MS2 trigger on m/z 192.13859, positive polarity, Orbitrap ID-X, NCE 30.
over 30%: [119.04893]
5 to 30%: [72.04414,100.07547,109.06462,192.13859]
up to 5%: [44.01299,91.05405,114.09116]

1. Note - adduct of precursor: [M+H]+
2. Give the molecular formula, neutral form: C12H17NO
3. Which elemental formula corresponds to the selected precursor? C12H18NO+
4. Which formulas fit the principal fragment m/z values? 119.04893 C8H7O+; 100.07547 C5H10NO+; 72.04414 C3H6NO+
5. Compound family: Benzenoids > Benzene and substituted derivatives > Toluenes
6. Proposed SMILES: N(CC)(CC)C(=O)c1cccc(C)c1
7. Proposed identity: Diethyltoluamide
